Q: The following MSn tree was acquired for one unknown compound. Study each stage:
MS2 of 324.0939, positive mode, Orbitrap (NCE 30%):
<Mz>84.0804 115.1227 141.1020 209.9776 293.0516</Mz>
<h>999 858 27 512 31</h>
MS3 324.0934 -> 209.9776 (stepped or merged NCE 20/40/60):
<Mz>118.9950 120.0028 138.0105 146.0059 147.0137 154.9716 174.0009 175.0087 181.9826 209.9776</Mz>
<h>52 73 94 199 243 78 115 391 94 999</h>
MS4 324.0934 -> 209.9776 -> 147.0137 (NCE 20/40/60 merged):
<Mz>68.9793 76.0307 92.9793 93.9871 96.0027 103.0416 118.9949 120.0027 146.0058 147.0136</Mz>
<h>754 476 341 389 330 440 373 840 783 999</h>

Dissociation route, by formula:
C15H19ClN3OS+ -(C6H14N2)-> C9H5ClNOS+ -(CClO)-> C8H5NS+
{"adduct": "[M+H]+", "formula": "C15H18ClN3OS", "smiles": "CNC1CCCN(C(=O)c2c[nH]cc2-c2ccc(Cl)s2)C1"}
